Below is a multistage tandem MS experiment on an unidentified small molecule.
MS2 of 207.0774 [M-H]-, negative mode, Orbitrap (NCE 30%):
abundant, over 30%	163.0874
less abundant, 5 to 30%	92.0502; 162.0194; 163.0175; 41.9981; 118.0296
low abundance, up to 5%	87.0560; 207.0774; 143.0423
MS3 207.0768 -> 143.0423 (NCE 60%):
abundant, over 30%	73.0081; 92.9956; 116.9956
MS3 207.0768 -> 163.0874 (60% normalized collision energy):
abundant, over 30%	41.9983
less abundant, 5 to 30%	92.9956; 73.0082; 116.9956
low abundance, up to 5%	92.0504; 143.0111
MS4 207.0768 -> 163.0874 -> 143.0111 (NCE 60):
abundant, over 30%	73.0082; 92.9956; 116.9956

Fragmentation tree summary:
C10H11N2O3- -(CO2)-> C9H11N2O-
1. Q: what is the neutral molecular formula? C10H12N2O3
2. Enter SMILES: CN(C)C(=O)Nc1cccc(C(=O)O)c1
3. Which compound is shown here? 3-[(dimethylcarbamoyl)amino]benzoic acid
